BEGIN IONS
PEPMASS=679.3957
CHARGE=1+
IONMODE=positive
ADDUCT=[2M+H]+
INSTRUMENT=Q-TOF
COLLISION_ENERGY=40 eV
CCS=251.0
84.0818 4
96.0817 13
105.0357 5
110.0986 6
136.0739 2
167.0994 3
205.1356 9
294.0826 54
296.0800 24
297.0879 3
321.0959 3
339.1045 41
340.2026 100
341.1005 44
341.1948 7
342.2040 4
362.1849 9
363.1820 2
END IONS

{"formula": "C20H25N3O2", "smiles": "C1CC2CC(N(C)C(=O)c3ccccc3)CC1N2C(=O)CCCC#N"}
